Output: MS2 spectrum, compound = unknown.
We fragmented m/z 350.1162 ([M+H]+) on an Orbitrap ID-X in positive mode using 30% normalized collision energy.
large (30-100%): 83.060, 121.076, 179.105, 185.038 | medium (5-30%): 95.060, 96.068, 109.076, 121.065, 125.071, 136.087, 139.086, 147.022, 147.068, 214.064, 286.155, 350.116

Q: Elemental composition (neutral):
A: C16H19N3O4S
Q: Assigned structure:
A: Cc1ccccc1OCC(=O)N1CC(S(=O)(=O)c2nccn2C)C1
